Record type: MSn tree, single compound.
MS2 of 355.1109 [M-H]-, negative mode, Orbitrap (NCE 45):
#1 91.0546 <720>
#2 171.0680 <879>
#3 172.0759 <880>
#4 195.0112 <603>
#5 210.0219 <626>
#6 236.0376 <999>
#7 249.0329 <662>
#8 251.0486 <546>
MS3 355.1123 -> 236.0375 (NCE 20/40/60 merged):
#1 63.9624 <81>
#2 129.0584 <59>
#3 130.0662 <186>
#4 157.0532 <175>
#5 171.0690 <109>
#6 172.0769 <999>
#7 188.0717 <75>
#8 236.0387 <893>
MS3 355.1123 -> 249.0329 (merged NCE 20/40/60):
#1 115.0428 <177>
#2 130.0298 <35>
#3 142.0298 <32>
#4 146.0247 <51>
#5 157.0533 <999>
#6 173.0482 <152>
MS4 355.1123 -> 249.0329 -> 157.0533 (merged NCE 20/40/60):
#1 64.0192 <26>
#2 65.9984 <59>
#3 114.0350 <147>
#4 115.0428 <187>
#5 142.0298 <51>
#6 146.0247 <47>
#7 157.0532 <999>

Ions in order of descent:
C19H19N2O3S- -(C8H9N)-> C11H10NO3S-
C19H19N2O3S- -(C8H10)-> C11H9N2O3S- -(CH2NO2S)-> C10H7NO-
{"formula": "C19H20N2O3S", "smiles": "Cc1noc(C)c1-c1ccc(S(=O)(=O)NCCc2ccccc2)cc1", "name": "4-(3,5-DIMETHYL-1,2-OXAZOL-4-YL)-N-(2-PHENYLETHYL)BENZENE-1-SULFONAMIDE"}
